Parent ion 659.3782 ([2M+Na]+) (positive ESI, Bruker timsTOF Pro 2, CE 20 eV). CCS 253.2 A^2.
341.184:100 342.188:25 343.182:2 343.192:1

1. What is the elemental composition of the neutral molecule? C18H26N2O3
